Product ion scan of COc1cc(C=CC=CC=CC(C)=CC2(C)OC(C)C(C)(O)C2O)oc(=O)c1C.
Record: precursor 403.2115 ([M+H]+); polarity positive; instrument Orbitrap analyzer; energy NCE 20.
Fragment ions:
89.0593:12 139.0389:43 143.0854:20 145.0859:12 161.0959:8 165.0909:7 167.0702:10 179.0702:6 193.0862:14 205.0858:7 217.0865:7 221.0809:10 259.1328:23 269.1534:6 285.1491:58 287.1647:6 297.1490:84 315.1596:54 403.2122:100
